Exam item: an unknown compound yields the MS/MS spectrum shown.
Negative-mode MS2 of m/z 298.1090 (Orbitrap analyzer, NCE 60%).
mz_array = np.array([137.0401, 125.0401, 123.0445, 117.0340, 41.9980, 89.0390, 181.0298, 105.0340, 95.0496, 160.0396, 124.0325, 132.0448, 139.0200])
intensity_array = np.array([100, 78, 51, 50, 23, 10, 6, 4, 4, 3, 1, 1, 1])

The [M-H]- assignment implies a neutral mass of 298.1090 + 1.0073 = 299.1163 Da.
At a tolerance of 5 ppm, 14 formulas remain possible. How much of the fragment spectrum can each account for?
C8H19FN5O4P +1.4 ppm, 50%
C12H20F3NO2S -1.4 ppm, 49%
C17H17NO4 +1.7 ppm, 44%
C14H18FNO5 -2.1 ppm, 100%
C15H19F2NOS +2.5 ppm, 82%
Assigning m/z 123.0445 as C7H7O2- works for C14H18FNO5; the same peak has no subformula in C15H19F2NOS.
The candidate C14H18FNO5 wins on explained fragment intensity; error -2.1 ppm, RDBE 6.
With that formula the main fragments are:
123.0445 C7H7O2-, loss of C7H10FNO3
117.0340 C8H5O-, loss of C6H12FNO4
105.0340 C7H5O-, loss of C7H12FNO4
95.0496 C6H7O-, loss of C8H10FNO4
89.0390 C7H5-, loss of C7H12FNO5
41.9980 CNO-, loss of C13H17FO4; cyanate
It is N-Boc-3-Fluoro-L-tyrosine, C14H18FNO5; SMILES string C(=O)(NC(Cc1ccc(O)c(F)c1)C(=O)O)OC(C)(C)C.
